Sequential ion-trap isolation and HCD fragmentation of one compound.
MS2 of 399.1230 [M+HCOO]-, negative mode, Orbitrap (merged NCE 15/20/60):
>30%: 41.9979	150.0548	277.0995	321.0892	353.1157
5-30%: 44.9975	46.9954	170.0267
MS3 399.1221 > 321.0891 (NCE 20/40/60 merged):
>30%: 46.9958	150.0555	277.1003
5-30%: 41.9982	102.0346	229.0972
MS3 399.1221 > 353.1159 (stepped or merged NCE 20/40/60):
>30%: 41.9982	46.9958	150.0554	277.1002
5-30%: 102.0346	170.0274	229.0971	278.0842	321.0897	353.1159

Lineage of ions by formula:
C17H23N2O7S- -(CH2O2)-> C16H21N2O5S-
1. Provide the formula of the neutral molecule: C16H22N2O5S
2. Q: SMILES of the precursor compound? COC(=O)C(CCSC)NC(=O)CNC(=O)c1ccc(OC)cc1
